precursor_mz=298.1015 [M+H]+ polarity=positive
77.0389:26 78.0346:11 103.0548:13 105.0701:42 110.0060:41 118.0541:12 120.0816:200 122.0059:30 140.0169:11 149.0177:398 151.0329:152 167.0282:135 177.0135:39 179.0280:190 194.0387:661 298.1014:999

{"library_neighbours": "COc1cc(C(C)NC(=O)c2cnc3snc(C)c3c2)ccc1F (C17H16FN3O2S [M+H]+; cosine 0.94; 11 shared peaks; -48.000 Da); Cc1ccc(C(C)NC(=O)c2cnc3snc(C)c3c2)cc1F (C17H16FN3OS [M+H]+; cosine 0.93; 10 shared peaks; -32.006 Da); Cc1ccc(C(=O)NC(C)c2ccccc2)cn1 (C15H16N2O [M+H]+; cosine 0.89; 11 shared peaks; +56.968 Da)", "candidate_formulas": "C16H15N3OS (+2.2 ppm), C11H15F4N3S (+6.5 ppm), C9H12FN9S (+7.3 ppm); 36 CHNOPSFCl formulas within 10 ppm", "formula": "C16H15N3OS", "precursor_ion": "C16H16N3OS+", "rdbe": "11", "smiles": "Cc1nsc2ncc(C(=O)NC(C)c3ccccc3)cc12", "instrument": "Bruker timsTOF Pro 2", "collision_energy": "stepped 20/40/60 eV", "ccs": "176.4"}
